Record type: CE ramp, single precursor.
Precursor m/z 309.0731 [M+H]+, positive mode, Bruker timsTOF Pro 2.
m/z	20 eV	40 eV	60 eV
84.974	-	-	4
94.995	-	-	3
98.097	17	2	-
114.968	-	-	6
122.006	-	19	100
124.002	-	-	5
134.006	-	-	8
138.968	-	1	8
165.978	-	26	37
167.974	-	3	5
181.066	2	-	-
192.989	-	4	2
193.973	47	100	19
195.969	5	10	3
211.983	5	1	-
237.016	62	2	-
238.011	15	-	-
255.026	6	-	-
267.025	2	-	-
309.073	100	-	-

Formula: C14H16N2O2S2
Smiles: CCC1CN(C(=O)c2csc(-c3ccsc3)n2)CCO1
